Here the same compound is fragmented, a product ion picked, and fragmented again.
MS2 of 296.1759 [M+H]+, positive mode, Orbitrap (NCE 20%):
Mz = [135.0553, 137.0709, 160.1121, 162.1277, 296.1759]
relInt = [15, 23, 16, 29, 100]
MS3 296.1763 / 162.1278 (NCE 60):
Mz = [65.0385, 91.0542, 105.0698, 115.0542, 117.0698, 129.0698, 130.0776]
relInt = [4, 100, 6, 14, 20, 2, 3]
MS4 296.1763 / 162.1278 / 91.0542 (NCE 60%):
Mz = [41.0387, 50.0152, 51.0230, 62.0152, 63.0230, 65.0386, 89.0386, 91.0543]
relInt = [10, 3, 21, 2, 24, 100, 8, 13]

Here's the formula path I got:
C18H22N3O+, minus C7H6N2O gives C11H16N+, minus C4H9N gives C7H7+
- Formula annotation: C18H21N3O
- Output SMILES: Cc1ncc(C(=O)N2CCC(Cc3ccccc3)C2)c(C)n1
